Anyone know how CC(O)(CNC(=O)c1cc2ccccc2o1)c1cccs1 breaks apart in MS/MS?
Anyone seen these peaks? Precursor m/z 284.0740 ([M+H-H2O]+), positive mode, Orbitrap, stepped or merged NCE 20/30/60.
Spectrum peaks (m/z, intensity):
89.0382;30.1 C7H5+,110.9897;30.8 C5H3OS+,123.0260;2.9 C7H7S+,131.0488;2.1,145.0281;100.0 C9H5O2+
166.0320;5.6 C8H8NOS+,200.0706;3.5 C12H10NO2+,241.0682;5.9,267.0475;4.3 C16H11O2S+,284.0742;24.4 C16H14NO2S+
